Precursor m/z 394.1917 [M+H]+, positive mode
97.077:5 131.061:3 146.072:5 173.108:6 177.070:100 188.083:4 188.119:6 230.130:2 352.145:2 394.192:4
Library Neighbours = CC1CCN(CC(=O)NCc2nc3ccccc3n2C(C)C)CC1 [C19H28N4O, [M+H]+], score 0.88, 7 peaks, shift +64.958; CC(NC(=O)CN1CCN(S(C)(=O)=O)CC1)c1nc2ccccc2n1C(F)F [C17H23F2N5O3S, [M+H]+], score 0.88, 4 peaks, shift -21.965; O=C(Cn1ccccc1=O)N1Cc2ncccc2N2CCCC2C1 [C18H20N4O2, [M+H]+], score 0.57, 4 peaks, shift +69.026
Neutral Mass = 393.1835
Candidate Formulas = C15H25F6N3O2 (-1.7 ppm), C19H33Cl2NO3 (+1.7 ppm), C18H27N5O3S (+2.4 ppm), C20H25F2N3O3 (-5.0 ppm), C18H30ClF2N3S (+6.9 ppm); 79 CHNOPSFCl formulas within 10 ppm
Formula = C18H27N5O3S
Fragments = 188.119 C11H14N3+, 173.108 C11H13N2+, 146.072 C8H8N3+
Name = 2-(4-methanesulfonylpiperazin-1-yl)-N-{[1-(propan-2-yl)-1H-1,3-benzodiazol-2-yl]methyl}acetamide
Smiles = O=S(C)(=O)N1CCN(CC(=O)NCc2nc3ccccc3n2C(C)C)CC1
Instrument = Bruker timsTOF Pro 2
Collision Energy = 40 eV
Ccs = 187.6
